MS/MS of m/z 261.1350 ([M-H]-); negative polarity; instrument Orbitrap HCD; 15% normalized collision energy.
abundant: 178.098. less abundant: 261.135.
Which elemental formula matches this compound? C13H18N4O2
Which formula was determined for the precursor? C13H17N4O2-
Which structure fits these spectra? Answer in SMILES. CCN(C(C)=O)c1ccc(NC(=O)NC2CC2)cn1
